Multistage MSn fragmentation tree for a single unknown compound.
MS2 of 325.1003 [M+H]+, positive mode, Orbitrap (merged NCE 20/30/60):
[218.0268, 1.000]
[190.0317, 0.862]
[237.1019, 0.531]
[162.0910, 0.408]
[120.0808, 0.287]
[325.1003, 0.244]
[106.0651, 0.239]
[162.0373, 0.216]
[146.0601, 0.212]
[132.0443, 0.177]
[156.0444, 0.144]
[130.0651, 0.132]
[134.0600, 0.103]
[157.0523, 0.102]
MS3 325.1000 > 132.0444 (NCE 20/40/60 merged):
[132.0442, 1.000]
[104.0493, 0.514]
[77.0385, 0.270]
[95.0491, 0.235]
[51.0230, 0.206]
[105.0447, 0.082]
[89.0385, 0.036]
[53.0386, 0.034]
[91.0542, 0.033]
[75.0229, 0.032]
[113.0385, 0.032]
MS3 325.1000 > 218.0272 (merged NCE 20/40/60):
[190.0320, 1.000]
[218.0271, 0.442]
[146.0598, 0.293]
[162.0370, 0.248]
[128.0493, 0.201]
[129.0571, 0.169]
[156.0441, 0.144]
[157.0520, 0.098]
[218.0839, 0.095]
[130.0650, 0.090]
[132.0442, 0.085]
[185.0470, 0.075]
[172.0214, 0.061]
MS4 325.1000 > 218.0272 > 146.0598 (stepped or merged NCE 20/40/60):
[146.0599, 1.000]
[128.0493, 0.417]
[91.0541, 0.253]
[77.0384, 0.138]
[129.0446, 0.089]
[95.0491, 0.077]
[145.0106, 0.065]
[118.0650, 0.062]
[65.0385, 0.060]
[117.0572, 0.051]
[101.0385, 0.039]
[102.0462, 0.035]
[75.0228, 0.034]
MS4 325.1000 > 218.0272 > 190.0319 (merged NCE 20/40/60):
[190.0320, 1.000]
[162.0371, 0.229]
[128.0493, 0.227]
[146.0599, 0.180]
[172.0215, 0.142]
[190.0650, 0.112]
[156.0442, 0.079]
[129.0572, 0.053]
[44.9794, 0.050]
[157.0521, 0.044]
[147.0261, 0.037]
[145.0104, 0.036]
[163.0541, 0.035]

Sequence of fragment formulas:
C18H17N2O2S+ -(C10H11NOS)-> C8H6NO+
C18H17N2O2S+ -(C7H9N)-> C11H8NO2S+ -(C2OS)-> C9H8NO+
C18H17N2O2S+ -(C7H9N)-> C11H8NO2S+ -(CO)-> C10H8NOS+
Proposed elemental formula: C18H16N2O2S
Identity: 2,4'-dioxo-3'-(4-methylphenyl)-spiro[indoline-3,2'-[1,3]-thiazinane]
2D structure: Cc1ccc(N2C(=O)CCSC23C(=O)Nc2ccccc23)cc1
